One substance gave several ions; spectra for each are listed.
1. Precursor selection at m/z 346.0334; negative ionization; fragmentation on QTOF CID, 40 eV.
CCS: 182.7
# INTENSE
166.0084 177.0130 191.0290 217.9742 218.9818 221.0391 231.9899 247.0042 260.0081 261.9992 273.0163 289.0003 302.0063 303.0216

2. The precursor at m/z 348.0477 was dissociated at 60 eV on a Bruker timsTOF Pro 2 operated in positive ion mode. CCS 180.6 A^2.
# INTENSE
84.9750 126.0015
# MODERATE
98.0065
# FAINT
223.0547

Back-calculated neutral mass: 347.0407 from 346.0334 as [M-H]-; 347.0404 from 348.0477 as [M+H]+.
Question: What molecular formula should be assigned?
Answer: C15H13N3O3S2
Question: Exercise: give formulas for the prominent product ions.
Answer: from the [M-H]- precursor, 302.0063 C13H8N3O2S2-, 221.0391 C10H9N2O2S-, 191.0290 C9H7N2OS-, 177.0130 C8H5N2OS-
Question: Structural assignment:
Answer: Cc1nscc1C(=O)Nc1nc2cc3c(cc2s1)OCCCO3
